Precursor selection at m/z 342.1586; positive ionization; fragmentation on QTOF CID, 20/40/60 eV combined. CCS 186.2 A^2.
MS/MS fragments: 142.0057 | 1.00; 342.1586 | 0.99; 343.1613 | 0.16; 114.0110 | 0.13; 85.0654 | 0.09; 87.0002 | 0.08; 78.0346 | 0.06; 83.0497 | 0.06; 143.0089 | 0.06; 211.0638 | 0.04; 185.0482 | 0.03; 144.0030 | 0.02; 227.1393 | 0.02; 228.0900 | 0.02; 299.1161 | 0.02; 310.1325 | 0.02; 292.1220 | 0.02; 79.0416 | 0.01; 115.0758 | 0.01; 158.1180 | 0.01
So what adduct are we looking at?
[M+H]+
From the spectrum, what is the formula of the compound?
C16H24ClN3O3
Molecular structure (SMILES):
COC1COCCC1N1CCN(C(=O)c2cc(Cl)cn2C)CC1
